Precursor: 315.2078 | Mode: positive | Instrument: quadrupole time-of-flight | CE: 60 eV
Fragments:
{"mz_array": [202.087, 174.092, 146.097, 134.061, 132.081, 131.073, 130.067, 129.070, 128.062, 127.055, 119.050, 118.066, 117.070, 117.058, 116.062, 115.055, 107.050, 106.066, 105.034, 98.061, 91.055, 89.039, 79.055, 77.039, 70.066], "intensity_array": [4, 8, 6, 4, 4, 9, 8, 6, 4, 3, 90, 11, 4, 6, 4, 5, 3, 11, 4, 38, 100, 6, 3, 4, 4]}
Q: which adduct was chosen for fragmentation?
[M+H]+
Formula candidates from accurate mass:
C14H29F3N2S (+0.5 ppm), C12H26N8S (+1.3 ppm), C19H26N2O2 (+3.5 ppm), C13H28F2N2O4 (-3.8 ppm), C14H24F2N6 (-8.0 ppm); 19 CHNOPSFCl formulas within 10 ppm
Molecular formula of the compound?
C19H26N2O2
Exercise: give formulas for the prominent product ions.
119.050 C8H7O+, 98.061 C5H8NO+, 91.055 C7H7+
Any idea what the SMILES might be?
CCCC1(CNC(=O)c2cccc(CN3CCCC3=O)c2)CC1
